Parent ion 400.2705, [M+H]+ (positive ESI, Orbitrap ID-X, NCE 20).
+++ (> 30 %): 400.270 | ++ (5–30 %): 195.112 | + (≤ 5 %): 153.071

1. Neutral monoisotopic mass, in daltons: 399.2634
2. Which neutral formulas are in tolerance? C22H33N5O2 (-0.5 ppm), C13H35FN9O2P (-0.8 ppm), C19H37ClF3N3 (+1.0 ppm), C14H35ClFN9O (-1.2 ppm), C17H34ClN9 (+1.6 ppm); 17 CHNOPSFCl formulas within 5 ppm
3. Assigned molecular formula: C22H33N5O2
4. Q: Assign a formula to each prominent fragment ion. 195.112 C10H15N2O2+
5. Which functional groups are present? amide; lactam; pyrrolidine; pyrimidine
6. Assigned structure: CCc1nc(C)cc(N2CCC3(NC(=O)CN4CCCCCC4=O)CCCC23)n1
